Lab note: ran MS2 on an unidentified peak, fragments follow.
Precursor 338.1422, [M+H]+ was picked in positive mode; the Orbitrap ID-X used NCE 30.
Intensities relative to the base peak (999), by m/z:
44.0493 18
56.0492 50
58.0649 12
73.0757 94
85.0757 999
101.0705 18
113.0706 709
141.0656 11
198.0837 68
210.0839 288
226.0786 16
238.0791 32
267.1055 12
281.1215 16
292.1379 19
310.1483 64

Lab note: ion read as [M+H]+, so M = 338.1422 - 1.0073 = 337.1349 Da.
Of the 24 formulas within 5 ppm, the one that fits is C15H17F2N5O2 (-0.3 ppm, RDBE 9).
Taking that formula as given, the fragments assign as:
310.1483 C14H18F2N5O+, loss of carbon monoxide (CO)
210.0839 C10H10F2N3+, loss of C5H8N2O2
198.0837 C9H10F2N3+, loss of C6H8N2O2
113.0706 C5H9N2O+, loss of C10H9F2N3O
85.0757 C4H9N2+, loss of C11H9F2N3O2
73.0757 C3H9N2+, loss of C12H9F2N3O2
56.0492 C3H6N+, loss of C12H12F2N4O2
Candidate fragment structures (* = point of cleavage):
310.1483 *CN(CCN*)CC(=O)Nc1nn(CC(F)F)c2ccccc12
198.0837 *Nc1nn(CC(F)F)c2ccccc12
113.0706 *CN1CCNC(=O)C1
The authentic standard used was N-[1-(2,2-difluoroethyl)-1H-indazol-3-yl]-2-(3-oxopiperazin-1-yl)acetamide, C15H17F2N5O2, SMILES O=C1CN(CC(=O)Nc2nn(CC(F)F)c3ccccc23)CCN1.
